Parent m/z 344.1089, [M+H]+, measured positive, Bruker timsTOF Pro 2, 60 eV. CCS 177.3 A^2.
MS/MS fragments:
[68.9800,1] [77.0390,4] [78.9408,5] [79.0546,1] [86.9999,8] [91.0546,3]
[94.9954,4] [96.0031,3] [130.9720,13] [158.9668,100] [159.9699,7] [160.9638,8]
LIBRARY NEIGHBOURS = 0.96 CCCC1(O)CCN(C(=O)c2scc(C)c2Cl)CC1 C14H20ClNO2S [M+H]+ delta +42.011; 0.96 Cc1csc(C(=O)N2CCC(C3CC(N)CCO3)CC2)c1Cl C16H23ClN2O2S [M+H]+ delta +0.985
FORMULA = C16H22ClNO3S
FRAGMENTS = 158.9668 C6H4ClOS+, 130.9720 C5H4ClS+, 94.9954 C5H3S+, 77.0390 C6H5+
GROUPS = amide, thiophene, aryl chloride
SMILES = CCOC1CC(NC(=O)c2scc(C)c2Cl)C12CCOCC2
